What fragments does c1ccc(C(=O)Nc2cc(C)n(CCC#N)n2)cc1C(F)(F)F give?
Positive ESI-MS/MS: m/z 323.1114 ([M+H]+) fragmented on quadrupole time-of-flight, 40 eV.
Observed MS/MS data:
(252.075 999) (173.022 902) (305.102 312) (145.026 275) (172.038 39) (94.053 35) (99.056 21)
